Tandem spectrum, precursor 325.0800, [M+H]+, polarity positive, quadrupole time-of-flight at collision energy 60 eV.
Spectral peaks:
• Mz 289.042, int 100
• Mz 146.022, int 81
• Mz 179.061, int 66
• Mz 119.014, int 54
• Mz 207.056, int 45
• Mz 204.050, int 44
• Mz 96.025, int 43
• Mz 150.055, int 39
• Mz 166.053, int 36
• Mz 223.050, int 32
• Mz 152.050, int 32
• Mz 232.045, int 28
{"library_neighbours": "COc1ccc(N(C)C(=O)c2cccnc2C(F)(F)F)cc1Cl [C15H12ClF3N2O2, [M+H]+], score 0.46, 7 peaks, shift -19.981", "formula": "C15H11F3N2O3", "fragments": "289.042 C14H7F2N2O3+, 223.050 C13H7N2O2+, 207.056 C13H7N2O+, 204.050 C8H7F3N2O+, 179.061 C12H7N2+, 150.055 C8H8NO2+, 146.022 C6H3F3N+", "smiles": "CN(C(=O)c1cccnc1C(F)(F)F)c1ccc2c(c1)OCO2"}
